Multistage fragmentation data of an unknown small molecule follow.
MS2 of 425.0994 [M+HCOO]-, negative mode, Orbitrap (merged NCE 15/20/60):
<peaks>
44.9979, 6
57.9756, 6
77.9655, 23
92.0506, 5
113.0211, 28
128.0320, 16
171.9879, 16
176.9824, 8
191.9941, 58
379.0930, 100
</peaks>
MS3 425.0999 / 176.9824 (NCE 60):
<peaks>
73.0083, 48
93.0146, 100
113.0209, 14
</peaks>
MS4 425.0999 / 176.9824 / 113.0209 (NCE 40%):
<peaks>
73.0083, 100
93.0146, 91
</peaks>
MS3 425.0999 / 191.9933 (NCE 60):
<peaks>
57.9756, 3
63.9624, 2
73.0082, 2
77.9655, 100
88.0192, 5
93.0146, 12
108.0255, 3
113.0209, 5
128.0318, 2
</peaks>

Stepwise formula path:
C19H19F2N2O5S-, minus C13H16N2O3 gives C6H3F2O2S-, minus O2S gives C6H3F2-
C19H19F2N2O5S-, minus C13H15NO3 gives C6H4F2NO2S-
Formula	C18H18F2N2O3S
Smiles	O=C(Nc1ccccc1)C1CCN(S(=O)(=O)c2cccc(F)c2F)CC1
Name	1-(2,3-difluorobenzenesulfonyl)-N-phenylpiperidine-4-carboxamide
